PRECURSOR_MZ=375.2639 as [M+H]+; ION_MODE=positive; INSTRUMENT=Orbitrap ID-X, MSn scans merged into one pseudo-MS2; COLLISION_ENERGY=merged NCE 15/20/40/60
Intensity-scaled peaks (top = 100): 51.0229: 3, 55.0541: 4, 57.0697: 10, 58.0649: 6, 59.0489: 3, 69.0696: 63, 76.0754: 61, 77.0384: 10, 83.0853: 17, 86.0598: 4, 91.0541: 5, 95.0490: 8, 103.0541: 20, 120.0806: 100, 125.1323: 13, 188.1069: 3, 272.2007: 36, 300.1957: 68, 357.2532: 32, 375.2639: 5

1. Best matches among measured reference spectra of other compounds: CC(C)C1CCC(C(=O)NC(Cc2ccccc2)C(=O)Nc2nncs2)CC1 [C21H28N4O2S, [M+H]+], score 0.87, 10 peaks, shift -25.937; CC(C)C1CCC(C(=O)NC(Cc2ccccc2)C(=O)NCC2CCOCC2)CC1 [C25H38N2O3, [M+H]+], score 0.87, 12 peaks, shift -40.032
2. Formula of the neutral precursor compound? C22H34N2O3
3. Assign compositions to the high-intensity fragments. 357.2532 C22H33N2O2+, 300.1957 C19H26NO2+, 272.2007 C18H26NO+, 120.0806 C8H10N+, 103.0541 C8H7+, 83.0853 C6H11+, 76.0754 C3H10NO+, 69.0696 C5H9+
4. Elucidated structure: CC(CO)NC(=O)C(Cc1ccccc1)NC(=O)C1CCC(C(C)C)CC1
